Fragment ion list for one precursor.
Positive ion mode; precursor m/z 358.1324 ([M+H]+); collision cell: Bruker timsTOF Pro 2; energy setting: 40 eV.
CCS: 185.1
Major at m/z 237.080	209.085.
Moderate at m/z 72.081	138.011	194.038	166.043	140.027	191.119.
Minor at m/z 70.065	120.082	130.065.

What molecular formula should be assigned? C19H20ClN3O2
Output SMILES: CN(CC(=O)Nc1ccccc1)C1CCN(c2ccccc2Cl)C1=O
What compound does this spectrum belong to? 2-{[1-(2-chlorophenyl)-2-oxopyrrolidin-3-yl](methyl)amino}-N-phenylacetamide
